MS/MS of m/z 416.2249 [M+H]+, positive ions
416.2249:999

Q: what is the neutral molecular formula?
C22H27F2N5O
Instrument:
Orbitrap ID-X
Which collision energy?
15% (normalized)
